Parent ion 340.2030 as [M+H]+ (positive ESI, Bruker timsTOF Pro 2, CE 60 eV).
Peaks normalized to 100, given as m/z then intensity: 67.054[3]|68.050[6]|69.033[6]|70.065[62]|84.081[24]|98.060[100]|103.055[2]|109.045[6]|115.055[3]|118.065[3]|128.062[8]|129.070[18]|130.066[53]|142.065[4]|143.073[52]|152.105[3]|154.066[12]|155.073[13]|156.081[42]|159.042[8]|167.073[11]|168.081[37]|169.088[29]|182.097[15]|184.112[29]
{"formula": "C20H25N3O2", "groups": "amide; benzene ring; indole; piperidine; pyrrolidine", "smiles": "CC(=O)N1CCC(C(=O)N2CCCCC2c2cc3ccccc3[nH]2)C1"}
